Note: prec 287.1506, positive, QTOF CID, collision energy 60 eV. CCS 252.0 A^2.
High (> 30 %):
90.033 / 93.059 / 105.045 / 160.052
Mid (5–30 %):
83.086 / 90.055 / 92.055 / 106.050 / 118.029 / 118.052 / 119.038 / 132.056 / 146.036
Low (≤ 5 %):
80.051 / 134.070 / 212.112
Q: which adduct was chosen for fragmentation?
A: [M+H]+
Q: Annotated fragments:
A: 160.052 C8H6N3O+; 132.056 C7H6N3+; 105.045 C6H5N2+; 93.059 C6H7N+; 90.033 C6H4N+
Q: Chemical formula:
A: C15H18N4O2
Q: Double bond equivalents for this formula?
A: 9
Q: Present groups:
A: urea, benzene ring
Q: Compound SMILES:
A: C1CCCC1Cc1nc(-c2ccc(NC(N)=O)cc2)no1
Q: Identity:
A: {4-[5-(cyclopentylmethyl)-1,2,4-oxadiazol-3-yl]phenyl}urea
